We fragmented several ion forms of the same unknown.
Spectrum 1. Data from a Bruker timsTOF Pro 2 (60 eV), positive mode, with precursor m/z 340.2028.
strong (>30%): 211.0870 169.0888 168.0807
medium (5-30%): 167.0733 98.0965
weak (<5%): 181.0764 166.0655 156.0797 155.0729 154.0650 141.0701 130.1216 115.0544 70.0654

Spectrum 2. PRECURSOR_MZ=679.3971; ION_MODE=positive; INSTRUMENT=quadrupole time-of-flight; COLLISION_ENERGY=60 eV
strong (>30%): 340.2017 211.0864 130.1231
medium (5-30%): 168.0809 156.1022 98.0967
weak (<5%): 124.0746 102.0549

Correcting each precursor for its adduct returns 339.1955 from 340.2028 as [M+H]+, 339.1949 from 679.3971 as [2M+H]+.
{"formula": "C20H25N3O2", "fragments": "from the [M+H]+ precursor, 211.0870 C13H11N2O+; 169.0888 C12H11N+; 168.0807 C12H10N+; 167.0733 C12H9N+; 98.0965 C6H12N+", "smiles": "COCC1CCCN(C(=O)NCc2ccc(-c3cccnc3)cc2)C1"}
